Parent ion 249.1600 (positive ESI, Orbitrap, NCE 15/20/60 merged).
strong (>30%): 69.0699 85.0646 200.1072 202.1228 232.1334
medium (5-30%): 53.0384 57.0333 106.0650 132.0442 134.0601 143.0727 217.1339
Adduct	[M+H]+
Neutral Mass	248.1525
Precursor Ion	C14H21N2O2+
Fragments	232.1334 C14H18NO2+, 202.1228 C13H16NO+, 200.1072 C13H14NO+, 85.0646 C5H9O+, 69.0699 C5H9+
Neutral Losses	H3N (ammonia) to 232.1334
Formula	C14H20N2O2
Rdbe	6
Groups	amide; methoxy; primary amine; benzene ring
Smiles	COC1(CC(=O)Nc2cccc(CN)c2)CCC1
